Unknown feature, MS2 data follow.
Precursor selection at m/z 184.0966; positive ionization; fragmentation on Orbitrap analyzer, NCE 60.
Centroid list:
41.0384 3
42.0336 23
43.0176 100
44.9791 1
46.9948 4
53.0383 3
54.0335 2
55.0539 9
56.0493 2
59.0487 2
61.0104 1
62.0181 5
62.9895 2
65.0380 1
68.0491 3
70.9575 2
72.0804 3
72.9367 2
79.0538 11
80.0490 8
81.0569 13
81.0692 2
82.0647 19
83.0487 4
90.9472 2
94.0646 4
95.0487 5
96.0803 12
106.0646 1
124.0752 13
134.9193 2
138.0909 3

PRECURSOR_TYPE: [M+H]+. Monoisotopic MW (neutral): 183.0895. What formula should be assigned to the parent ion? C9H14NO3+. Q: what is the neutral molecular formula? C9H13NO3. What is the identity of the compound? 2-(dimethyl-1,2-oxazol-4-yl)-2-methylpropanoic acid. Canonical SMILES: Cc1noc(C)c1C(C)(C)C(=O)O.
